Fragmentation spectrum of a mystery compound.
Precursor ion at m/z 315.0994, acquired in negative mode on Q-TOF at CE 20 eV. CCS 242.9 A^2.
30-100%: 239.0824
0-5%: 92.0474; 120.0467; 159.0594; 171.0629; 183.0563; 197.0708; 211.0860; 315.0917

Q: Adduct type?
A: [M-H]-
Q: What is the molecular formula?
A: C16H16N2O5
Q: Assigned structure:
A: OC(=O)C1c2ccoc2CCN1C(=O)c1ncc(C)cc1OC
Q: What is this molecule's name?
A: 5-(3-methoxy-5-methylpyridine-2-carbonyl)-4H,5H,6H,7H-furo[3,2-c]pyridine-4-carboxylic acid
